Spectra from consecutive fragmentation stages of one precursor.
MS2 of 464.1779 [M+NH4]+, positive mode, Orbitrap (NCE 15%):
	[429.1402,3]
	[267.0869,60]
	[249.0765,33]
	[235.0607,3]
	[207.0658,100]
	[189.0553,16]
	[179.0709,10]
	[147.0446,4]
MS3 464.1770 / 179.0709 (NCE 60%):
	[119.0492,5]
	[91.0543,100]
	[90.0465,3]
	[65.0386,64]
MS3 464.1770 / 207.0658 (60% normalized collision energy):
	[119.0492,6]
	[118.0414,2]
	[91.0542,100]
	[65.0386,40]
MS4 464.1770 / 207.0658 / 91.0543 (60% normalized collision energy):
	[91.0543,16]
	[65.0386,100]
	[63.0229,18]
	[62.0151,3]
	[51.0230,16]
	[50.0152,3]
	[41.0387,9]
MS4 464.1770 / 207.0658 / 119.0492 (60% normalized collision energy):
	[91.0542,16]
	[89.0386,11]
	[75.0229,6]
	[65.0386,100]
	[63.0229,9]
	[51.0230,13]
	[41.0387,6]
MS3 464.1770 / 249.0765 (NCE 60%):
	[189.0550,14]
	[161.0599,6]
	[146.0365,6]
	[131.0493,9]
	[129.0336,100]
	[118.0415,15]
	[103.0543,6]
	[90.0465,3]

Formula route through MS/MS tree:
C19H30NO12+, minus C9H19NO9 gives C10H11O3+
C19H30NO12+, minus C8H19NO8 gives C11H11O4+, minus C4H4O4 gives C7H7+
C19H30NO12+, minus C8H19NO8 gives C11H11O4+, minus C3H4O3 gives C8H7O+
C19H30NO12+, minus C6H17NO7 gives C13H13O5+
Formula	C19H26O12
Class	Terpene glycosides
Name	Daphylloside
Smiles	COC(=O)C1=COC(OC2OC(CO)C(O)C(O)C2O)C2C(COC(C)=O)=CC(O)C12
Reported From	Galium mollugo, Oldenlandia herbacea and others
